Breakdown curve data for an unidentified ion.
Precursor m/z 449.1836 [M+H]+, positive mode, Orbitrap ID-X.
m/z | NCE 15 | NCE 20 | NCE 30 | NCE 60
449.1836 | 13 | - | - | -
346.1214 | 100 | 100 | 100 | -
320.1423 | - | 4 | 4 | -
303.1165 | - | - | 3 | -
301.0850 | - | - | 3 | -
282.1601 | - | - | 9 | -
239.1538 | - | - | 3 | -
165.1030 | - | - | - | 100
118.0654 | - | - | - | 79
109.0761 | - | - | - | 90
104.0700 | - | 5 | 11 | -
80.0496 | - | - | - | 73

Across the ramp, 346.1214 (C17H20N3O3S+) is the base peak at the low end and 165.1030 (C9H13N2O+) at the high end.
Product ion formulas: 346.1214 C17H20N3O3S+, 165.1030 C9H13N2O+, 109.0761 C6H9N2+, 104.0700 C4H10NO2+, 80.0496 C5H6N+. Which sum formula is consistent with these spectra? C21H28N4O5S. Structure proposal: CCOC(=O)CNC(=O)NC1CCN(C2=NS(=O)(=O)C(c3ccc(C)cc3)=C2C)CC1. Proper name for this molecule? ETHYL N-({1-[4-METHYL-5-(4-METHYLPHENYL)-1,1-DIOXIDO-3-ISOTHIAZOLYL]-4-PIPERIDINYL}CARBAMOYL)GLYCINATE.
